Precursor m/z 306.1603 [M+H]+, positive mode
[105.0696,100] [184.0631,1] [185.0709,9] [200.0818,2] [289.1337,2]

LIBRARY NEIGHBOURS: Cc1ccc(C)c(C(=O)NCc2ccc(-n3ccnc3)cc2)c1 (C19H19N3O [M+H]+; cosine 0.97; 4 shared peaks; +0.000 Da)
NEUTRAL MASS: 305.1528
FORMULA: C19H19N3O
FRAGMENTS: 185.0709 C11H9N2O+; 105.0696 C8H9+
SMILES: c1(C)ccc(CNCc2cccc(Oc3ncccn3)c2)cc1
NAME: N-(4-methylbenzyl)-N-[3-(2-pyrimidinyloxy)benzyl]amine
INSTRUMENT: Orbitrap ID-X
COLLISION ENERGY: 30% (normalized)
